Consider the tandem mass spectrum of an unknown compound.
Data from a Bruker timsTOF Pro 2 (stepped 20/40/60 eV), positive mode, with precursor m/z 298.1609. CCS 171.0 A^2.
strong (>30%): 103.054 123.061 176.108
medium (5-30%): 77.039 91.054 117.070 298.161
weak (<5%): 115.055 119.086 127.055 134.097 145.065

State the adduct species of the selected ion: [M+H-NH3]+
Provide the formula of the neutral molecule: C19H23FN2O
What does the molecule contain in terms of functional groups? amide; primary amine; benzene ring; aryl fluoride
Give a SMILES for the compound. CC(c1ccc(F)cc1)N(C)C(=O)CCC(N)c1ccccc1
